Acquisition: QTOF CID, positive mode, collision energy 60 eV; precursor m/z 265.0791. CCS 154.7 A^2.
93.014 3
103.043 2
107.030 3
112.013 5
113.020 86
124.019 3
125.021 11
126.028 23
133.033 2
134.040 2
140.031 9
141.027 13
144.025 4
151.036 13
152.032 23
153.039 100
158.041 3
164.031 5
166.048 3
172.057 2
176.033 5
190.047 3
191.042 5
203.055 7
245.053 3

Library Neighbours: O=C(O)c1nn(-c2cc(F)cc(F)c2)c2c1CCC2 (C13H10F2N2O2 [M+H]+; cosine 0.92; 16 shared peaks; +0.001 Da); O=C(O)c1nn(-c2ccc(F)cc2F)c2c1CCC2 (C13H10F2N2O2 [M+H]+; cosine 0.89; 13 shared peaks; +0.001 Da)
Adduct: [M+H]+
Candidate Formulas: C13H10F2N2O2 (+3.0 ppm), C7H12F4N2O4 (-5.7 ppm), C10H17ClN2O2S (+7.2 ppm), C8H16F3O4P (-7.6 ppm); 29 CHNOPSFCl formulas within 10 ppm
Formula: C13H10F2N2O2
Fragments: 203.055 C12H7F2N+, 113.020 C6H3F2+, 112.013 C6H2F2+
Smiles: O=C(O)c1nn(-c2cccc(F)c2F)c2c1CCC2
